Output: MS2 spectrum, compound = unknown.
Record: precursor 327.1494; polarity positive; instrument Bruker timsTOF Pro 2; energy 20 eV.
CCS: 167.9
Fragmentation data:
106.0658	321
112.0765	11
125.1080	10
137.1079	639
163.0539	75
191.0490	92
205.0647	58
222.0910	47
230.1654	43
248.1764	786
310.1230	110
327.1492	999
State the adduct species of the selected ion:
[M+H]+
Which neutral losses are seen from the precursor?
H3N (ammonia) to 310.1230
Formula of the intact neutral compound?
C14H22N4O3S
Structure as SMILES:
CC(c1ccccn1)N(C)C(=O)C1CCN(S(N)(=O)=O)CC1
